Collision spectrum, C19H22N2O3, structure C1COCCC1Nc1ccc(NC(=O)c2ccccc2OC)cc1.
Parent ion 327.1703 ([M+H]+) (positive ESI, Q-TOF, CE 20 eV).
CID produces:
# BIG PEAKS (above 30% of base peak)
327.1711 [C19H23N2O3+] 243.1132 [C14H15N2O2+] 135.0451 [C8H7O2+]
# MID-SIZE PEAKS (5-30%)
242.1051 [C14H14N2O2+] 255.1125 [C15H15N2O2+]
# SMALL PEAKS (below 5%)
121.0765 [C7H9N2+]
Collision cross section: 186.9
